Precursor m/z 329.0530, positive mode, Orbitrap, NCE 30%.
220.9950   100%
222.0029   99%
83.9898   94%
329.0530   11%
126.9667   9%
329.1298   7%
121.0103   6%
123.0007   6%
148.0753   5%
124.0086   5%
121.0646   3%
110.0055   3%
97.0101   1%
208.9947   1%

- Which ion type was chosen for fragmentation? [M+H]+
- Best-fit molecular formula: C15H12N4OS2
- Label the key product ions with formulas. 220.9950 C8H5N4S2+, 121.0646 C8H9O+
- Write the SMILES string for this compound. c1cc(OCc2nnc3sc(-c4cccs4)nn23)ccc1C
